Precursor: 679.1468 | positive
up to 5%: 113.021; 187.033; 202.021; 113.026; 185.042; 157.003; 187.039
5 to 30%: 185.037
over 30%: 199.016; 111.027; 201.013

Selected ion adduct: [2M+H]+
What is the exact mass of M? 339.0696
Anyone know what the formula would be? C16H18ClNO3S
Can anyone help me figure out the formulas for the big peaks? 199.016 C9H8ClO3+; 111.027 C6H7S+
Identify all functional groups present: amide, methoxy, benzene ring, thiophene, aryl chloride
Structure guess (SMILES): COc1cc(C(=O)N(C)Cc2sccc2C)cc(Cl)c1OC
What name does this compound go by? 3-chloro-4,5-dimethoxy-N-methyl-N-[(3-methylthiophen-2-yl)methyl]benzamide
MS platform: Bruker timsTOF Pro 2
CE: 60 eV
CCS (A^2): 247.5
